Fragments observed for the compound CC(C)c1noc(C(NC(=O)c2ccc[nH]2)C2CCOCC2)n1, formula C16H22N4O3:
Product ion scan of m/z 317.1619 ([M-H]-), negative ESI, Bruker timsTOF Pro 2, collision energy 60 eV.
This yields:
MZ = [66.035,82.066,91.030,108.048,109.040,110.061,143.059,157.074];
h = [100,44,46,15,20,39,6,10];
ann = ["C4H4N-","C5H8N-","C5H3N2-","C6H6NO-","C5H5N2O-","C6H8NO-","",""]
